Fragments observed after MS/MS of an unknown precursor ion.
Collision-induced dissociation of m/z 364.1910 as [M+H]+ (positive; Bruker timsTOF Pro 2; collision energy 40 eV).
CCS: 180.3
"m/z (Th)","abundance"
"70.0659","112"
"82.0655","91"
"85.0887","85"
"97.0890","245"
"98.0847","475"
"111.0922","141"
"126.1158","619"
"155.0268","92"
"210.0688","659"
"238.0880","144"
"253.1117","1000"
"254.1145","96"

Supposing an [M+H]+ ion, M works out to 364.1910 - 1.0073 = 363.1837 Da.
Accurate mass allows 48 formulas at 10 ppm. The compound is C18H26ClN5O (+3.1 ppm, 8 rings plus double bonds).
Annotated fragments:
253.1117 C13H18ClN2O+, loss of C5H9N3
210.0688 C11H13ClNO+, loss of C7H14N4
126.1158 C7H14N2+, loss of C11H13ClN3O
111.0922 C6H11N2+, loss of C12H16ClN3O
98.0847 C5H10N2+, loss of C13H17ClN3O
97.0890 C6H11N+, loss of C12H16ClN4O
70.0659 C4H8N+, loss of C14H19ClN4O
Likely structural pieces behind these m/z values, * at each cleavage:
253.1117 *CN1CCN(CCOc2ccccc2Cl)CC1
126.1158 *CCN1CCN(C*)CC1
Confirmed: C(CN1CCN(Cc2nnc(C)n2CC)CC1)Oc1ccccc1Cl (C18H26ClN5O).
